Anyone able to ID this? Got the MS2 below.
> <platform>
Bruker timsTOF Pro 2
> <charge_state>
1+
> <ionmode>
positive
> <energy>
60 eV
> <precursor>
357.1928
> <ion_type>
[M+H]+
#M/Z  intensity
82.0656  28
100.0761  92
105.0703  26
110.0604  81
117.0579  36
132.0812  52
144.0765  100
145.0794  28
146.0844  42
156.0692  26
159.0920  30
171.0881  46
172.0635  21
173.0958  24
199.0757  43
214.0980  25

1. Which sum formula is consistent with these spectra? C19H24N4O3
2. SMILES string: CC(=O)N1CCCC(O)(C(=O)Nc2cnn(-c3ccc(C)cc3C)c2)C1
3. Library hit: 1-acetyl-N-[1-(2,4-dimethylphenyl)-1H-pyrazol-4-yl]-3-hydroxypiperidine-3-carboxamide
